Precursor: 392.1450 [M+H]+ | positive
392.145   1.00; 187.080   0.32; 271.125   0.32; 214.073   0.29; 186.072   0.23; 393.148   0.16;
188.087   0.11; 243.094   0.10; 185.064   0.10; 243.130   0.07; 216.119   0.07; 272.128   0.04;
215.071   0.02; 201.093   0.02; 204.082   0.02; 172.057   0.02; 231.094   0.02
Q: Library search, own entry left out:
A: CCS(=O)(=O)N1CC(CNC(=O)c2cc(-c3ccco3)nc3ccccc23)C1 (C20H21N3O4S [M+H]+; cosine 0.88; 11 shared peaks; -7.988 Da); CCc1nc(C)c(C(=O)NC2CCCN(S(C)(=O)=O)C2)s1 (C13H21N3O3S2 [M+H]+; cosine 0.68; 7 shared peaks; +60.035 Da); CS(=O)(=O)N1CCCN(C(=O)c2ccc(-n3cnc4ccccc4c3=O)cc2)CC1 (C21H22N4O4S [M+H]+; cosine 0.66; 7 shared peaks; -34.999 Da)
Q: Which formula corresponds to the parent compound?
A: C19H22FN3O3S
Q: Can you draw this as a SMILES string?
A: CCS(=O)(=O)N1CC(CNC(=O)c2cc(C3CC3)nc3ccc(F)cc23)C1
Q: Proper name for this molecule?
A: 2-cyclopropyl-N-{[1-(ethanesulfonyl)azetidin-3-yl]methyl}-6-fluoroquinoline-4-carboxamide
Q: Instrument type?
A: Bruker timsTOF Pro 2
Q: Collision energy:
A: stepped 20/40/60 eV
Q: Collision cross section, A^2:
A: 187.6
